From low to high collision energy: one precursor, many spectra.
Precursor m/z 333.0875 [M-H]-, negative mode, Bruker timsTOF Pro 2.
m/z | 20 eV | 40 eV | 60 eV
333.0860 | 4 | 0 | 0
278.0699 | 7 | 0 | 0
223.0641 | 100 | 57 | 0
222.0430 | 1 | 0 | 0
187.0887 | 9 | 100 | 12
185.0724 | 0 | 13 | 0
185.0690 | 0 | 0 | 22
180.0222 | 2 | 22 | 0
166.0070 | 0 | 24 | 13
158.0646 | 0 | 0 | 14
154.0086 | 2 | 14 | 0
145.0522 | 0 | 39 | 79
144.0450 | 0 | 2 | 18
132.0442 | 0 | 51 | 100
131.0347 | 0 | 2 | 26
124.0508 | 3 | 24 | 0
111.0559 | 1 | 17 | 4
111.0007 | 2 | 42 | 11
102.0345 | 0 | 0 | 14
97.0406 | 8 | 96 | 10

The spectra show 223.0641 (C11H12ClN2O-) as the strongest signal at low energy, with 132.0442 (C8H6NO-) taking its place at high energy.
fragments: 223.0641 C11H12ClN2O-; 187.0887 C11H11N2O-; 185.0724 C11H9N2O-; 180.0222 C9H7ClNO-; 166.0070 C8H5ClNO-; 144.0450 C9H6NO-; 132.0442 C8H6NO-; 111.0559 C5H7N2O-
formula: C14H15ClN6O2
smiles: O=C(Cn1cnnn1)N1CCN(C(=O)c2cccc(Cl)c2)CC1
